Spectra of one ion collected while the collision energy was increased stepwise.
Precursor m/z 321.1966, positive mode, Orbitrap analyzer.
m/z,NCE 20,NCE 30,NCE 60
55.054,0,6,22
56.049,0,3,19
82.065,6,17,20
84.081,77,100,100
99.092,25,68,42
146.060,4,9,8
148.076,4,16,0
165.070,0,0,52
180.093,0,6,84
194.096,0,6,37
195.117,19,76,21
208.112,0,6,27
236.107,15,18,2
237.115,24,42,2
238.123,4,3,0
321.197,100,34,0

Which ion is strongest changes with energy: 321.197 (C21H25N2O+) at the low end, 84.081 (C5H10N+) at the high end.
adduct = [M+H-H2O]+
fragments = 237.115 C16H15NO+, 236.107 C16H14NO+, 208.112 C15H14N+, 195.117 C15H15+, 194.096 C14H12N+, 180.093 C14H12+, 165.070 C13H9+, 148.076 C9H10NO+
formula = C21H26N2O2
class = Benzene and substituted derivatives / Diphenylmethanes
smiles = C1CCCN(NC(=O)C(O)(c2cccc(C)c2)c2cccc(C)c2)C1
